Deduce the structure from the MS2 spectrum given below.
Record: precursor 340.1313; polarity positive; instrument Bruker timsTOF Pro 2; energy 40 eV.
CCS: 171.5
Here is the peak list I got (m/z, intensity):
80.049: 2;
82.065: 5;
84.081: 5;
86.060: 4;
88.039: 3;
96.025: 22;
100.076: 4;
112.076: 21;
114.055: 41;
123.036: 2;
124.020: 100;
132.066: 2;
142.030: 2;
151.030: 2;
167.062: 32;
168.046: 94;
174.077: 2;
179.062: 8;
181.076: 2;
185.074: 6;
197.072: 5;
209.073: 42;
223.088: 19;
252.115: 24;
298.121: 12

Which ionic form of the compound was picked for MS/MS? [M+H]+
Exact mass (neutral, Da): 339.1230
Molecular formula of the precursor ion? C15H19FN3O5+
What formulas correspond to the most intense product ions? 209.073 C10H10FN2O2+; 168.046 C8H7FNO2+; 167.062 C8H8FN2O+; 124.020 C6H3FNO+; 114.055 C5H8NO2+
m/z 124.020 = C6H3FNO+
Precursor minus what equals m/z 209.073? C5H9NO3
Empirical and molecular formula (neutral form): C15H18FN3O5
Number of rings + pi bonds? 8
Which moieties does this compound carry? carboxylic acid, amide, pyridine, morpholine, aryl fluoride
What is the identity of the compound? 2-(N-{[4-(5-fluoropyridine-3-carbonyl)morpholin-2-yl]methyl}acetamido)acetic acid
Predicted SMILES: CC(=O)N(CC(=O)O)CC1CN(C(=O)c2cncc(F)c2)CCO1
